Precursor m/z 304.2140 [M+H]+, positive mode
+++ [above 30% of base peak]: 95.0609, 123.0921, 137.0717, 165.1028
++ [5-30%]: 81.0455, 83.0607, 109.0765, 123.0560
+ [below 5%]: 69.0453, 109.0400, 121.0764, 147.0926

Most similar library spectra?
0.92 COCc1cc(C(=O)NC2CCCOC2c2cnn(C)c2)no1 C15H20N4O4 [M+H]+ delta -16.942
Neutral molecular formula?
C16H25N5O
Main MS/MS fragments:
165.1028 C9H13N2O+, 137.0717 C7H9N2O+, 123.0921 C7H11N2+, 123.0560 C6H7N2O+, 109.0765 C6H9N2+, 95.0609 C5H7N2+, 83.0607 C4H7N2+, 81.0455 C4H5N2+
Assigned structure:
CC(CCn1cccn1)NC1CCCOC1c1cnn(C)c1
Instrument:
Bruker timsTOF Pro 2
Energy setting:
40 eV
Collision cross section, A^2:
169.7
